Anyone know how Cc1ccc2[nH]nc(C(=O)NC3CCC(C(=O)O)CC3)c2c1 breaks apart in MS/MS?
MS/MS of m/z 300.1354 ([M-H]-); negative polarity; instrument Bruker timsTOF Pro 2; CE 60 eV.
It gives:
dominant: 130.0534, 131.0608
intermediate: 124.0772
minor: 115.0280, 142.0896
CCS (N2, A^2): 183.1
